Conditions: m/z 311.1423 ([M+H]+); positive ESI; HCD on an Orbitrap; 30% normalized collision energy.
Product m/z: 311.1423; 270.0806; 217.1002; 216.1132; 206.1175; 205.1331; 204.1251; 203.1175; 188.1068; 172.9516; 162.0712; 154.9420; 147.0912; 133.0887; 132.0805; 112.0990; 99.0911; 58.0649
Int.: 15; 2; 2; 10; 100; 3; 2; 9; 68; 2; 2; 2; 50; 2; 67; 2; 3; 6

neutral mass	310.1351
precursor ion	C15H23N2O3S+
fragments	188.1068 C12H14NO+; 132.0805 C9H10N+; 58.0649 C3H8N+
formula	C15H22N2O3S
rdbe	6
groups	amide, sulfonamide, benzene ring
smiles	CCCNS(=O)(=O)c1cc2c(cc1C)CCN2C(=O)CC
name	5-METHYL-1-PROPANOYL-N-PROPYL-2,3-DIHYDRO-1H-INDOLE-6-SULFONAMIDE
